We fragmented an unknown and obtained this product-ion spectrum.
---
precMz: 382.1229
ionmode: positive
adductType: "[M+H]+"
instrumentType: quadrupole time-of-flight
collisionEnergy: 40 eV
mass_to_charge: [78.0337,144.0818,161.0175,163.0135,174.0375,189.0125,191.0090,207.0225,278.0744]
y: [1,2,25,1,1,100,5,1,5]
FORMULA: C20H19N3O3S
SMILES: COC(=O)CCN(C(=O)c1csc(-c2ccccn2)n1)c1ccccc1C
NAME: methyl 3-[N-(2-methylphenyl)-1-[2-(pyridin-2-yl)-1,3-thiazol-4-yl]formamido]propanoate
